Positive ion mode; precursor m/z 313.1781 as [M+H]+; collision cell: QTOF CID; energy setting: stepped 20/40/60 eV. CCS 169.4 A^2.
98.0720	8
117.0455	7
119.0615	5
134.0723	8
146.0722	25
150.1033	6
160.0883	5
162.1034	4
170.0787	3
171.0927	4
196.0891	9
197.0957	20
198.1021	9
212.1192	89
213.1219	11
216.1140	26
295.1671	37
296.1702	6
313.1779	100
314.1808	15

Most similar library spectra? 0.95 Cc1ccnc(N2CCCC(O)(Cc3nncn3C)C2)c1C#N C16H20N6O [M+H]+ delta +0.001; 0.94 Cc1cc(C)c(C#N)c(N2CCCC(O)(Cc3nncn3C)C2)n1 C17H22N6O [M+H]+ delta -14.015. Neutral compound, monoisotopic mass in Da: 312.1699. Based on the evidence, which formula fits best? C16H20N6O. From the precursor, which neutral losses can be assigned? H2O (water) to 295.1671. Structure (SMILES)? Cc1ccc(C#N)c(N2CCCC(O)(Cc3nncn3C)C2)n1.
